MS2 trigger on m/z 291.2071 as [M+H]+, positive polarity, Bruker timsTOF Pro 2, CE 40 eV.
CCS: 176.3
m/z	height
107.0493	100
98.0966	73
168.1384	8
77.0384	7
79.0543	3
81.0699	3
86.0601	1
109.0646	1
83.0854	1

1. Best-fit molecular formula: C17H26N2O2
2. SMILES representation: CCCNC(=O)C1(NCc2ccc(O)cc2)CCCCC1
